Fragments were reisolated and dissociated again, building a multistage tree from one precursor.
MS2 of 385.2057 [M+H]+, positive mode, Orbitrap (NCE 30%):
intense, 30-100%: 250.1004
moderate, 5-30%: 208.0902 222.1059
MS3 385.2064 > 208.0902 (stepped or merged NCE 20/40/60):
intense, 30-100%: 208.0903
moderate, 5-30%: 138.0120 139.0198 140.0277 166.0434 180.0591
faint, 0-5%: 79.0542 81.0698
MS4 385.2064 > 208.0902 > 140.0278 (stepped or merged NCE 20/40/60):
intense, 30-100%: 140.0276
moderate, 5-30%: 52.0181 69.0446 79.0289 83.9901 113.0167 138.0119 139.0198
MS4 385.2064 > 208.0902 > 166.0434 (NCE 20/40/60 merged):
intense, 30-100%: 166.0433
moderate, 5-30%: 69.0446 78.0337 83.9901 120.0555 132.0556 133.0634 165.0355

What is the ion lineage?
C21H29N4OS+ -(C11H15NO)-> C10H14N3S+ -(C5H8)-> C5H6N3S+
C21H29N4OS+ -(C11H15NO)-> C10H14N3S+ -(C3H6)-> C7H8N3S+
Composition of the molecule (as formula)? C21H28N4OS
Tentative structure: CCc1cccc(C)c1NC(=O)CSc1nccnc1N1CCCC(C)C1
